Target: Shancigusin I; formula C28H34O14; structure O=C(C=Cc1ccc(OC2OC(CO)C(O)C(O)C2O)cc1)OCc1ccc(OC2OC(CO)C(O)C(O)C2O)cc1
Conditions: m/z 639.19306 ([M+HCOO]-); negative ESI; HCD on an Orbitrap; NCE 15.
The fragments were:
strong (>30%): 431.13487
medium (5-30%): 163.03954 325.09253
